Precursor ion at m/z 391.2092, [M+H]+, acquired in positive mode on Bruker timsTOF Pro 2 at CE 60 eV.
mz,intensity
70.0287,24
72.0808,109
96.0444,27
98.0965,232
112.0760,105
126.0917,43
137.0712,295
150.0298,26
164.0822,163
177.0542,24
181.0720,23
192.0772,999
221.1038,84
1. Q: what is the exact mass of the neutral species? 390.2016
2. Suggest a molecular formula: C18H26N6O4
3. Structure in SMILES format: C(CC(=O)NC(C)C(=O)N1CCCC1)Cn1cnc2c1c(=O)n(C)c(=O)n2C
